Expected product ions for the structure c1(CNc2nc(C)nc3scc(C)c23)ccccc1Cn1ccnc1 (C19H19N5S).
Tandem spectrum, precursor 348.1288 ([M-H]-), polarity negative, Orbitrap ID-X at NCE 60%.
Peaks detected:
mz | Relative intensity %
178.0437 | 100
137.0173 | 17
136.0095 | 2
110.0065 | 5
67.0296 | 9
